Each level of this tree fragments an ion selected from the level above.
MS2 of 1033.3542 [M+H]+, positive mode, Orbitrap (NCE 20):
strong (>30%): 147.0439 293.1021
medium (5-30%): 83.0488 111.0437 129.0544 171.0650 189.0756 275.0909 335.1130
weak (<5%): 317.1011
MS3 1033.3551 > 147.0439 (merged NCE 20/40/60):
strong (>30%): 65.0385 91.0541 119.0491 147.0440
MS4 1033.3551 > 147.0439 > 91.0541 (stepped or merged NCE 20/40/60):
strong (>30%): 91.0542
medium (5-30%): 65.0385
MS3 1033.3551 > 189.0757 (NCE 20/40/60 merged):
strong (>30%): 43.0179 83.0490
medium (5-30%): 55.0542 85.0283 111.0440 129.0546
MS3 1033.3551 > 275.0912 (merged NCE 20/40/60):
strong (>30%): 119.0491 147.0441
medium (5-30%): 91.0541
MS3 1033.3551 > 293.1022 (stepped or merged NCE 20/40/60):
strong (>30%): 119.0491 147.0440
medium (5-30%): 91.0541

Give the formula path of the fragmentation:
C49H61O24+ -(C40H54O22)-> C9H7O2+ -(C2O2)-> C7H7+
C49H61O24+ -(C41H48O19)-> C8H13O5+
Formula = C49H60O24
Smiles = CC(=O)OC1C(OC2C(C)OC(Oc3cc(O)c(C4OCC(O)C(O)C4OC4OC(C)C(O)C(O)C4O)c(O)c3C(=O)CCc3ccc(O)cc3)C(OC(=O)C=Cc3ccc(O)cc3)C2O)OC(C)C(O)C1O
